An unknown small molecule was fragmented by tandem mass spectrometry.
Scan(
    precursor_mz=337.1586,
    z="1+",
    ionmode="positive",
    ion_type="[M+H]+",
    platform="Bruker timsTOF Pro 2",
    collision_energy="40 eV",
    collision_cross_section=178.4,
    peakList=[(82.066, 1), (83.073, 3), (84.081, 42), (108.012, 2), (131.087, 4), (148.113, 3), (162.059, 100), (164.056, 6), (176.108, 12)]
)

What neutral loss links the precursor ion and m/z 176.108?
C6H11NO2S
Any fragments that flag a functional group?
84.081 = tetrahydropyridinium (piperidine type)
Best-fit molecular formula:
C17H24N2O3S
How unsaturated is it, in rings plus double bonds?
7
Structure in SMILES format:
CS(=O)(=O)N1CCCCC1C(=O)N1CCC(c2ccccc2)C1
